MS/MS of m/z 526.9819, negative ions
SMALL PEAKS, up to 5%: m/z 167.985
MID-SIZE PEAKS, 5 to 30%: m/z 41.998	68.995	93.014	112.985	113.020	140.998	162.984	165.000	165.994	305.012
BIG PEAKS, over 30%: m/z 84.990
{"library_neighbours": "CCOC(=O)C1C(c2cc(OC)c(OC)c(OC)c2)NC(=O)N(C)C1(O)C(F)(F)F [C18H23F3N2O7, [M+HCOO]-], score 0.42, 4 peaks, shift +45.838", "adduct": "[M+Cl]-", "formula": "C17H9ClF8N2O4", "precursor_ion": "C17H9Cl2F8N2O4-", "diagnostic_ions": "41.998 = cyanate", "class": "Benzenoids / Phenol ethers", "smiles": "O=C(NC(=O)c1c(F)cccc1F)Nc1ccc(OC(F)(F)C(F)OC(F)(F)F)c(Cl)c1", "name": "Novaluron", "instrument": "Orbitrap ID-X", "collision_energy": "NCE 60%"}
